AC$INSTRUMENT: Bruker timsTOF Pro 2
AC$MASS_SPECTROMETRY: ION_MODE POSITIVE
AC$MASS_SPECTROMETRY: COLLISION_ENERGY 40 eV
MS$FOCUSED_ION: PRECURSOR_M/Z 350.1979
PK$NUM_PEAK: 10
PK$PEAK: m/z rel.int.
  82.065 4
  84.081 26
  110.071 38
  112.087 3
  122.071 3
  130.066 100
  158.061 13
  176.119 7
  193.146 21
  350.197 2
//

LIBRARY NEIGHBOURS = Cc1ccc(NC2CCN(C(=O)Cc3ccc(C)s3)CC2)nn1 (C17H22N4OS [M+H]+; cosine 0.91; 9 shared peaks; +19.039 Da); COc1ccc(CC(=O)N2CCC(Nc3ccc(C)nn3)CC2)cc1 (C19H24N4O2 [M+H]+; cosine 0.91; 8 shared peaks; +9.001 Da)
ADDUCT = [M+H]+
FORMULA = C20H23N5O
SMILES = C1CC(Nc2ccc(C)nn2)CCN1C(=O)Cc1c[nH]c2ccccc12
NAME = 2-(1H-indol-3-yl)-1-{4-[(6-methylpyridazin-3-yl)amino]piperidin-1-yl}ethan-1-one
